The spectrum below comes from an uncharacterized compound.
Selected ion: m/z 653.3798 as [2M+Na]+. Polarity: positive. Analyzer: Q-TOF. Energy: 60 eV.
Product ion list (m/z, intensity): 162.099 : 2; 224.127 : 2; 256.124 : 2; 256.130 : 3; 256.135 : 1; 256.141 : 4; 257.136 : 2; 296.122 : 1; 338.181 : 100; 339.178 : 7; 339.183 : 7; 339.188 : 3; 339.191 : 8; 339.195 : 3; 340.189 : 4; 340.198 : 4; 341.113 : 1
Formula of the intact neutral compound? C18H25N3O2
Assigned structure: COc1ccc(CC(C)N(C)C(=O)CCn2cc(C)cn2)cc1
